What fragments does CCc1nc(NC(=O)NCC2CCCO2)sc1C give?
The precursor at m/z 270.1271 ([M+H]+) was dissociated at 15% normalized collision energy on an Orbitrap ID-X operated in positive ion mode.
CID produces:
m/z 85.0648   2%, 102.0914   100%, 143.0638   10%, 169.0431   64%, 270.1273   26%.
